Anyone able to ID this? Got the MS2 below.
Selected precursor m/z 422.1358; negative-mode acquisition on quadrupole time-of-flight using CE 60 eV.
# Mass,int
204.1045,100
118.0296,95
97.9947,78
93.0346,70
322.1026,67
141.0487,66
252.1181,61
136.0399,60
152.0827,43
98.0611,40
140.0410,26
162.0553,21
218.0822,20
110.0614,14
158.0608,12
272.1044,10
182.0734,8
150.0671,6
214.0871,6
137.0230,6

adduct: [M-H]-
neutral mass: 423.1428
precursor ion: C20H22F2N3O3S-
fragments: 252.1181 C12H18N3OS-; 141.0487 C6H9N2S-; 118.0296 C7H4NO-; 97.9947 C3H2N2S-; 93.0346 C6H5O-
formula: C20H23F2N3O3S
rdbe: 10
groups: amide; benzene ring; piperidine; thiazole
smiles: CC(C)c1csc(NC(=O)C2CCCN(C(=O)c3ccccc3OC(F)F)C2)n1
